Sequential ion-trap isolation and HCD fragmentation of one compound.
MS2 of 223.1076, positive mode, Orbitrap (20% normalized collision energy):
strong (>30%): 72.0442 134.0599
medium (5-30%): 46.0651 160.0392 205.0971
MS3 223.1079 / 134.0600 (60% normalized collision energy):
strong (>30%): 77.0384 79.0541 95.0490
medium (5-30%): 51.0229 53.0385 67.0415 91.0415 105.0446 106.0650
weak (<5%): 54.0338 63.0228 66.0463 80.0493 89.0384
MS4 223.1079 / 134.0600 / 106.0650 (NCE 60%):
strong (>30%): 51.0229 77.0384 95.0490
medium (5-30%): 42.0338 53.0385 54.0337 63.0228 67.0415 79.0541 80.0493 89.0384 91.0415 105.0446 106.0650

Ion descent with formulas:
C11H15N2O3+, minus C3H7NO2 gives C8H8NO+, minus CO gives C7H8N+
{"adduct": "[M+H]+", "formula": "C11H14N2O3", "smiles": "N(C)(C)C(=O)Nc1ccc(C)cc1C(=O)O"}
